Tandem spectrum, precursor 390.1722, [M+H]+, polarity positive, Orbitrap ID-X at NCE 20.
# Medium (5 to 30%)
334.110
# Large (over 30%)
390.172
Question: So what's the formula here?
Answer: C14H21F6N5O
Question: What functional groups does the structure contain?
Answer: trifluoromethyl
Question: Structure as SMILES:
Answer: CCC(C)Nc1nc(OC(C(F)(F)F)C(F)(F)F)nc(N(CC)CC)n1
